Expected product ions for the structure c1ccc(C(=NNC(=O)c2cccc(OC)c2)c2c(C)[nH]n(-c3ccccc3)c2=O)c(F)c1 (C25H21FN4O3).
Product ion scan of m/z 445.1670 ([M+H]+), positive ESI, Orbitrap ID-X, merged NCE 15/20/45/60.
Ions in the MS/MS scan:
ms2 <- data.frame(mz = c(92.025, 92.049, 95.049, 105.044, 123.024, 125.059, 135.044, 135.055, 149.071, 175.086, 294.104, 445.167),
  intensity = c(4, 3, 12, 5, 30, 31, 71, 12, 3, 3, 9, 100),
  annotation = c(NA, "C6H6N+", "C6H7O+", NA, NA, NA, "C8H7O2+", NA, "C8H9N2O+", "C10H11N2O+", "C17H13FN3O+", "C25H22FN4O3+"))
